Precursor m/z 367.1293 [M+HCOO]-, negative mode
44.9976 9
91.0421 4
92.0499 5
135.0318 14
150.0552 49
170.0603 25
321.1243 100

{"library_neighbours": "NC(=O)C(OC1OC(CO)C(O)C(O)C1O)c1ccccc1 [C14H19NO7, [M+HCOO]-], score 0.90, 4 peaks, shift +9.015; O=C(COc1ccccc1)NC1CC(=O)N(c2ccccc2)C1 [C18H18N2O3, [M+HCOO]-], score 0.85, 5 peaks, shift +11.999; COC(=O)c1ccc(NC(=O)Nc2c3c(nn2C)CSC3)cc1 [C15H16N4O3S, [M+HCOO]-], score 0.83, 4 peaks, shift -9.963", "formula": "C19H18N2O3", "fragments": "321.1243 C19H17N2O3-; 170.0603 C11H8NO-; 150.0552 C8H8NO2-; 135.0318 C7H5NO2-; 92.0499 C6H6N-; 91.0421 C6H5N-; 44.9976 CHO2-", "neutral_losses": "CH2O2 (formic acid from the adduct) to 321.1243", "smiles": "COC(=O)c1cccc(NC(=O)CCc2cccc3[nH]ccc23)c1", "name": "METHYL 3-[3-(1H-INDOL-4-YL)PROPANAMIDO]BENZOATE", "instrument": "Orbitrap ID-X", "collision_energy": "NCE 15/20/60 merged"}
